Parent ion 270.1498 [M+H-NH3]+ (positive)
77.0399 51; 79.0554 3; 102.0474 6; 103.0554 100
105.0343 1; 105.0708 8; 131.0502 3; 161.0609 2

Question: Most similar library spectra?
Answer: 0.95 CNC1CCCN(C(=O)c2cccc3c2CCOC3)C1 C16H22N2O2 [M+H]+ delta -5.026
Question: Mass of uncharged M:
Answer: 286.1681
Question: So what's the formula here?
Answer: C17H22N2O2
Question: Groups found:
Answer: amide; primary amine; benzene ring
Question: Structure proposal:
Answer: NC1CC(NC(=O)c2cccc3c2CCOC3)C12CCC2
Question: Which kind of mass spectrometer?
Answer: Bruker timsTOF Pro 2
Question: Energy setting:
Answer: 60 eV
